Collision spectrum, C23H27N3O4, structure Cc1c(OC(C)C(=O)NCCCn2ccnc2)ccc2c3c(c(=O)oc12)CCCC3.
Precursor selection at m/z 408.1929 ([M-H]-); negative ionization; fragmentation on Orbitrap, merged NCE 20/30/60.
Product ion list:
67.0293 (10), 201.0545 (10), 229.0853 (100), 336.1695 (10)
